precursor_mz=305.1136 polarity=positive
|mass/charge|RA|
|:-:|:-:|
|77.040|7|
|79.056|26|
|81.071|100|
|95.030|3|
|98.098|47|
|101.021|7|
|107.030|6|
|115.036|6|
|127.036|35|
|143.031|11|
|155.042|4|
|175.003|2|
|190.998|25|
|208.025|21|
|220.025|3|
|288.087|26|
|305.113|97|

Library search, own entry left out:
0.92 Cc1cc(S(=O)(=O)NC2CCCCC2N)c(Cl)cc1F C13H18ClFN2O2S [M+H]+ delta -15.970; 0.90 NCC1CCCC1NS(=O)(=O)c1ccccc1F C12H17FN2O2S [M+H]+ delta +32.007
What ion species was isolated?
[M+H]+
Identify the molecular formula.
C13H18F2N2O2S
Major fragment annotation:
127.036 C7H5F2+, 98.098 C6H12N+, 81.071 C6H9+
Top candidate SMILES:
c1c(C)c(F)cc(S(=O)(=O)NC2CCC(N)CC2)c1F
Which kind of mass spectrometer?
Bruker timsTOF Pro 2
Collision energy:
20/40/60 eV combined
Collision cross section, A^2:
169.2
